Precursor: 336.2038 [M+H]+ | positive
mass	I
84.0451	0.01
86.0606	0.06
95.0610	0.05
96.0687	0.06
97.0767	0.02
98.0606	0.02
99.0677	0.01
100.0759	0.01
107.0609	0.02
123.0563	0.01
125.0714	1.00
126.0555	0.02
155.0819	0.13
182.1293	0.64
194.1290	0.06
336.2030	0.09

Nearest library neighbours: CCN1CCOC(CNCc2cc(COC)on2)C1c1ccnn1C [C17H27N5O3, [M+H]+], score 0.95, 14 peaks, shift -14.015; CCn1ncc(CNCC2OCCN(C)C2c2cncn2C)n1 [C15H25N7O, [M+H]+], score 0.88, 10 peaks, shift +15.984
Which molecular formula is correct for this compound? C16H25N5O3
Can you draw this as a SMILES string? COCc1cc(CNCC2OCCN(C)C2c2ccnn2C)no1
Instrument: Bruker timsTOF Pro 2
CE: 20/40/60 eV combined
CCS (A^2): 176.7
